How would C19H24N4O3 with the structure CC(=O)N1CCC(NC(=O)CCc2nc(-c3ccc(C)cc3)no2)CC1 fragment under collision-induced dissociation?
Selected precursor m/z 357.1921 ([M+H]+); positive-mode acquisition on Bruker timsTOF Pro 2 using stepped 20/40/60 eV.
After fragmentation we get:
84.082(60%) (C5H10N+),91.055(2%) (C7H7+),126.092(100%) (C7H12NO+),133.077(4%) (C8H9N2+),187.087(7%) (C11H11N2O+),215.082(4%) (C12H11N2O2+),225.124(17%),315.183(4%) (C17H23N4O2+),357.193(60%) (C19H25N4O3+)
